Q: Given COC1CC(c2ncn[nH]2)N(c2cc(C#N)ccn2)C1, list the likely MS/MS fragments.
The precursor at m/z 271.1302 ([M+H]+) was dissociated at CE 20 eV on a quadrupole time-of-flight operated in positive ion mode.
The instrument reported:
strong (>30%): 271.131 [C13H15N6O+] 176.082 [C9H10N3O+] 202.098 [C11H12N3O+] 239.105 [C12H11N6+]
medium (5-30%): 120.056 [C6H6N3+] 170.072 [C10H8N3+] 144.056 [C8H6N3+]
Collision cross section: 162.8
